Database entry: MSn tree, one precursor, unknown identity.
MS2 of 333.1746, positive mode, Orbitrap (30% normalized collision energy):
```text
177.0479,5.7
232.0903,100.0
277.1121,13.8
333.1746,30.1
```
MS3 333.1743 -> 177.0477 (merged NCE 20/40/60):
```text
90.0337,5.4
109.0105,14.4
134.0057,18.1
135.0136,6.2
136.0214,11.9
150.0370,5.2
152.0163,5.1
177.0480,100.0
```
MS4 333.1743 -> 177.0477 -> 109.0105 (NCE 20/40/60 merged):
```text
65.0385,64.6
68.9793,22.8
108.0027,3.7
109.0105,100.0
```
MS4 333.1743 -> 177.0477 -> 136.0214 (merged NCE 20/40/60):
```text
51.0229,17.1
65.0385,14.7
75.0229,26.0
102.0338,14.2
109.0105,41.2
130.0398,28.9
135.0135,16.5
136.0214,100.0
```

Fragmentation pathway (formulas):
C17H25N4OS+ -(C8H16N2O)-> C9H9N2S+ -(C2H3N)-> C7H6NS+
1. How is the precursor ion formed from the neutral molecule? [M+H]+
2. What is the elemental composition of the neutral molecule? C17H24N4OS
3. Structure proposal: C(C)(C)(C)NC(=O)CN1CCN(c2nsc3ccccc23)CC1
